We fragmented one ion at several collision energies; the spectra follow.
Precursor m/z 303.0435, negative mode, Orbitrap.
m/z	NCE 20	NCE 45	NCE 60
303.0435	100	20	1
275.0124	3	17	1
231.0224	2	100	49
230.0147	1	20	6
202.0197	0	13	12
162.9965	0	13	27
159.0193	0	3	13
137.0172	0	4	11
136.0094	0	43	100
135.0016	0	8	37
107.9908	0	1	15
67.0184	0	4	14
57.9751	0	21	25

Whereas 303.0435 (C14H11N2O4S-) is the most intense fragment under gentle conditions, 136.0094 (C6H4N2S-) prevails under harsh ones.
Question: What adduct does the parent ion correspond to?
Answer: [M-H]-
Question: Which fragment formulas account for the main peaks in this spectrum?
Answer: 275.0124 C12H7N2O4S-, 231.0224 C11H7N2O2S-, 230.0147 C11H6N2O2S-, 162.9965 C7H3N2OS-, 137.0172 C6H5N2S-, 136.0094 C6H4N2S-, 135.0016 C6H3N2S-, 67.0184 C4H3O-
Question: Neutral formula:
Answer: C14H12N2O4S
Question: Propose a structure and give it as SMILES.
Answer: s1c(NC(=O)c2ccco2)c(C#N)c(C)c1C(=O)OCC
